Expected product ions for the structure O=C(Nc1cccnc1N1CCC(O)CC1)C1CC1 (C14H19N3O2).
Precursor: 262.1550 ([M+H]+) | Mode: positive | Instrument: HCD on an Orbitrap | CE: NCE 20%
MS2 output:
69.033 61 [C4H5O+] / 122.071 49 [C6H8N3+] / 176.118 120 [C10H14N3+] / 190.097 55 [C10H12N3O+] / 194.129 309 [C10H16N3O+] / 244.144 60 [C14H18N3O+] / 262.155 999 [C14H20N3O2+]
